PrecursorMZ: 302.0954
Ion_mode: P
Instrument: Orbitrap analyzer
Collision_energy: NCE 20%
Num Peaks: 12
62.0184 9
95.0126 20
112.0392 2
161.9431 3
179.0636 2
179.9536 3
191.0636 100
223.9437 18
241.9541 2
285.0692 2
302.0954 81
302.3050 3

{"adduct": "[M+H]+", "formula": "C15H15N3O2S", "groups": "amide, furan, thiophene, pyrazole", "smiles": "Cn1cc(-c2ccc(CCNC(=O)c3ccoc3)s2)cn1", "name": "N-{2-[5-(1-methyl-1H-pyrazol-4-yl)thiophen-2-yl]ethyl}furan-3-carboxamide"}
